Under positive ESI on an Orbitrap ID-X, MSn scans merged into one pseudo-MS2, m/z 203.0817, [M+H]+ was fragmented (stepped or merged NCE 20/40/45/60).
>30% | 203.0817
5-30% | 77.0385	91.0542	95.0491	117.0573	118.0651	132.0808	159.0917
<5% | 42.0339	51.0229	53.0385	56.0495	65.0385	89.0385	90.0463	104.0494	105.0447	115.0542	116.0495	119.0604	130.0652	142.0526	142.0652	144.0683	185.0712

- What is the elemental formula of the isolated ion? C11H11N2O2+
- Assigned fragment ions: 185.0712 C11H9N2O+; 159.0917 C10H11N2+; 77.0385 C6H5+
- Give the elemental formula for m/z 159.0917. C10H11N2+
- Can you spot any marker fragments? 77.0385 = phenyl
- Elemental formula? C11H10N2O2
- What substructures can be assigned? carboxylic acid, benzene ring, pyrazole
- Can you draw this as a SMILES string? Cc1c(C(=O)O)cnn1-c1ccccc1
